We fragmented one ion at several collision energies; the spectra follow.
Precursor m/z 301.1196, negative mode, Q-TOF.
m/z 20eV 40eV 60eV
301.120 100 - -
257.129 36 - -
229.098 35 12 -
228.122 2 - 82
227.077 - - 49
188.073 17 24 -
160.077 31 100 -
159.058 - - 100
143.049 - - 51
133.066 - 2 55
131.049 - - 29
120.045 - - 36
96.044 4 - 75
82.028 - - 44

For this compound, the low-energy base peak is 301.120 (C16H17N2O4-) and the high-energy base peak is 159.058 (C9H7N2O-).
ADDUCT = [M-H]-
FRAGMENTS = 257.129 C15H17N2O2-, 229.098 C13H13N2O2-, 188.073 C11H10NO2-, 160.077 C10H10NO-, 159.058 C9H7N2O-, 143.049 C10H7O-, 131.049 C9H7O-, 120.045 C7H6NO-
FORMULA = C16H18N2O4
SMILES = O=C(O)C1CCCN1C(=O)c1ccc(N2CCCC2=O)cc1
NAME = (2R)-1-[4-(2-oxopyrrolidin-1-yl)benzoyl]pyrrolidine-2-carboxylic acid
